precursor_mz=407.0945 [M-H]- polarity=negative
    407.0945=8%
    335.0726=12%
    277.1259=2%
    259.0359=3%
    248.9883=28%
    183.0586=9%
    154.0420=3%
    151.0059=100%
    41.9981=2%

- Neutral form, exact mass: 408.1023
- Molecular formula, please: C18H21ClN4O3S
- Which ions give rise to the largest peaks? 335.0726 C15H16ClN4OS-, 248.9883 C11H6ClN2OS-
- Product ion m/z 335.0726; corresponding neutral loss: C3H4O2
- Structural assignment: CCOC(=O)N1CCN(C(=O)Cc2csc(Nc3cccc(Cl)c3)n2)CC1
- Instrument: Orbitrap ID-X
- Which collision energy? NCE 45
